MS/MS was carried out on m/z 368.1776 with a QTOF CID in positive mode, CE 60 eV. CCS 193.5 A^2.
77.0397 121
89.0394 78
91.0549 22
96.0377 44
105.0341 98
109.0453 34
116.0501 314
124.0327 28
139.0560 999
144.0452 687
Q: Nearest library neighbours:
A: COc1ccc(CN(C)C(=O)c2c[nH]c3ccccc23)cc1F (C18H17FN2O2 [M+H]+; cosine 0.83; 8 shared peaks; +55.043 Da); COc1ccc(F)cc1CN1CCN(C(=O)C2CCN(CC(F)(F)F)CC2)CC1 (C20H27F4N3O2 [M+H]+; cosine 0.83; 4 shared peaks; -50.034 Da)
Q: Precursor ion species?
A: [M+H]+
Q: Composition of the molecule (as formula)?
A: C21H22FN3O2
Q: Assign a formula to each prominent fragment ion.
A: 139.0560 C8H8FO+, 109.0453 C7H6F+, 105.0341 C7H5O+, 96.0377 C6H5F+
Q: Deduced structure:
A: COc1ccc(CN2CCN(C(=O)c3c[nH]c4ccccc34)CC2)cc1F
Q: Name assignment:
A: 3-{4-[(3-fluoro-4-methoxyphenyl)methyl]piperazine-1-carbonyl}-1H-indole
